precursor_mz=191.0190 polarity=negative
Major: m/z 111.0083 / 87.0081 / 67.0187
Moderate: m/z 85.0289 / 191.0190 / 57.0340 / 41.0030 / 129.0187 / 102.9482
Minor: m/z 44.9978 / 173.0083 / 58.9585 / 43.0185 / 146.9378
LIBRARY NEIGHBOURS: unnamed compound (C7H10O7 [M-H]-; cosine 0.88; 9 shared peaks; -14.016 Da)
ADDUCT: [M-H]-
FORMULA: C6H8O7
FRAGMENTS: 129.0187 C5H5O4-, 111.0083 C5H3O3-, 87.0081 C3H3O3-, 85.0289 C4H5O2-, 67.0187 C4H3O-, 57.0340 C3H5O-, 41.0030 C2HO-
CLASS: Carboxylic acids and derivatives / Tricarboxylic acids and derivatives
NAME: citric acid
SMILES: O=C(O)CC(O)(CC(=O)O)C(=O)O
INSTRUMENT: Orbitrap ID-X, MSn scans merged into one pseudo-MS2
COLLISION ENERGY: merged NCE 20/30/40/60
